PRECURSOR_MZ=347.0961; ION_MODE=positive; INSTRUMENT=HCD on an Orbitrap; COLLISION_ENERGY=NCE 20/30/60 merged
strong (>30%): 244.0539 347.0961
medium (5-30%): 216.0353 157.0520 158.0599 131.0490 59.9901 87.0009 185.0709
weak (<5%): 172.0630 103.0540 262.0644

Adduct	[M+H]+
Neutral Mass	346.0888
Precursor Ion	C19H15N4OS+
Formula	C19H14N4OS
Groups	thioether; benzene ring; furan
Smiles	Cc1c(-c2nnc3n2N=C(c2ccccc2)CS3)oc2ccccc12
